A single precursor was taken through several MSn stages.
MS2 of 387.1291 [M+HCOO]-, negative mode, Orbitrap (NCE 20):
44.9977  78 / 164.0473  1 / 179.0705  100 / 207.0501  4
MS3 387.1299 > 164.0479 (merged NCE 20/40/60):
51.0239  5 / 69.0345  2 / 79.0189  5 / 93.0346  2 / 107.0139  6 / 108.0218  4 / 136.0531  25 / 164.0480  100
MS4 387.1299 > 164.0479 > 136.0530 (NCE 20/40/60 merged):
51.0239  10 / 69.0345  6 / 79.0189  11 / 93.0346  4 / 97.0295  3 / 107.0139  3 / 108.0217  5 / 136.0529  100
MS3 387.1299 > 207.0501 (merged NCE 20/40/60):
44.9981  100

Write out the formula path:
C17H23O10- -(C8H15O7)-> C9H8O3- -(CO)-> C8H8O2-
Formula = C16H22O8
Class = Organic oxygen compounds > Organooxygen compounds
Name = Praeroside
Smiles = C1(Oc2ccc(C(=O)CC)cc2OC)OC(CO)C(O)C(O)C1O
